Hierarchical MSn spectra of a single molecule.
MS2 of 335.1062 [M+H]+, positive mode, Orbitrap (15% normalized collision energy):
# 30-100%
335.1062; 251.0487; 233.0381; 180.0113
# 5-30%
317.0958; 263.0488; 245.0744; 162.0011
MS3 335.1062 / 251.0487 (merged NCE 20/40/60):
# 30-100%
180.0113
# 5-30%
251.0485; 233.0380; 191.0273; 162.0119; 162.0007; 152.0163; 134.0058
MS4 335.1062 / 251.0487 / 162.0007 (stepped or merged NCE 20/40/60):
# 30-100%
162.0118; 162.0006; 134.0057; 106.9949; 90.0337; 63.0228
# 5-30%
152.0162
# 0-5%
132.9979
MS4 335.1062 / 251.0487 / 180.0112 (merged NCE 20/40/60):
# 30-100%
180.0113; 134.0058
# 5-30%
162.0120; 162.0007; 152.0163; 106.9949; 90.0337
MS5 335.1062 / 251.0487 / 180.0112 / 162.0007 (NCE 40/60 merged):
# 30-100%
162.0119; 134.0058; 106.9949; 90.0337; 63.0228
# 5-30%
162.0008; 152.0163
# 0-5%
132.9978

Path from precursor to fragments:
C16H19N2O4S+, minus C5H8O gives C11H11N2O3S+, minus C3H7NO2 gives C8H4NOS+
- What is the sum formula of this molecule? C16H18N2O4S
- Translate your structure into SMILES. O=C(O)CCN(C(=O)c1cccc2scnc12)C1CCOCC1
- Putative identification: 3-[1-(1,3-benzothiazol-4-yl)-N-(oxan-4-yl)formamido]propanoic acid
